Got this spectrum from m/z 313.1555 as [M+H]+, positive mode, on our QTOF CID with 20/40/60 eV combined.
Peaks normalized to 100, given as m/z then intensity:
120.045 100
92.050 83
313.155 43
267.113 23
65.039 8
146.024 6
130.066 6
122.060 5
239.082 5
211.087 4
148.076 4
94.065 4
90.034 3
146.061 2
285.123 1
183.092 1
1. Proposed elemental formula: C18H20N2O3
2. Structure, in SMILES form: CCOC(=O)c1ccccc1N(CC)C(=O)c1cncc(C)c1
